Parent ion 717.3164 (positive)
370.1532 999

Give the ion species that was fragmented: [2M+Na]+. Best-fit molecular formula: C21H21N3O2. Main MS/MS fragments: 370.1532 C21H21N3NaO2+. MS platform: Bruker timsTOF Pro 2. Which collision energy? 40 eV. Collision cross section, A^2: 265.3.
